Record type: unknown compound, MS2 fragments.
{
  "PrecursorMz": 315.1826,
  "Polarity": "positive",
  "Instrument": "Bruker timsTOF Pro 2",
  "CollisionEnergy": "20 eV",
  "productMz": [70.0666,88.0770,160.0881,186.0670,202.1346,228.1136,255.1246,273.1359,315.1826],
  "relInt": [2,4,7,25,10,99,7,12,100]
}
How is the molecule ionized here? [M+H]+. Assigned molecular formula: C17H22N4O2. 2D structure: OCC1(NC(=O)Nc2cc(-c3ccccc3)nn2C(C)C)CC1.
